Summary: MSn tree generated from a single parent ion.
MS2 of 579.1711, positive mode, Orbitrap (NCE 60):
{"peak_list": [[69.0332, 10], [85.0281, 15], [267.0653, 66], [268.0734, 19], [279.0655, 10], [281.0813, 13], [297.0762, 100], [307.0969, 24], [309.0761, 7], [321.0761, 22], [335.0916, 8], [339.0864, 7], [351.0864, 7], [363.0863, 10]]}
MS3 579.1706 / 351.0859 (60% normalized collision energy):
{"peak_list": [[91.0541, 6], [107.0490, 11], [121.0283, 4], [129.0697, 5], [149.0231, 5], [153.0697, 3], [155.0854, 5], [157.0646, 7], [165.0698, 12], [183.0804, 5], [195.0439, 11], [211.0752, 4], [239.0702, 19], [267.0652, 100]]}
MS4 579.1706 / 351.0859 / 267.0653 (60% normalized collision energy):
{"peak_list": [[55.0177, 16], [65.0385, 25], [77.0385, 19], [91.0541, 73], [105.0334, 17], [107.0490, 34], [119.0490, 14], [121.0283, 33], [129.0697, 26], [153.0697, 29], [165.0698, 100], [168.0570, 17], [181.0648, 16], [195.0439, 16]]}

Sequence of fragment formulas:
C27H31O14+, minus C7H16O8 gives C20H15O6+, minus C4H4O2 gives C16H11O4+
Q: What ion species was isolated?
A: [M+H]+
Q: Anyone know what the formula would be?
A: C27H30O14
Q: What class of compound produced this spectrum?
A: Phenylpropanoids and polyketides > Isoflavonoids
Q: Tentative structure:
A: O=c1c(-c2ccc(OC3OC(CO)C(O)C(O)C3O)cc2)coc2c(C3OC(CO)C(O)C(O)C3O)c(O)ccc12
